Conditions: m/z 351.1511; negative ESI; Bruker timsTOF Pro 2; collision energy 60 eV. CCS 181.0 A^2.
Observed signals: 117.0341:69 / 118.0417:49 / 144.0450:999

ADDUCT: [M-H]-
FORMULA: C21H21FN2O2
SMILES: COc1ccc2[nH]cc(CC(=O)NCC3(c4cccc(F)c4)CC3)c2c1
NAME: N-{[1-(3-fluorophenyl)cyclopropyl]methyl}-2-(5-methoxy-1H-indol-3-yl)acetamide
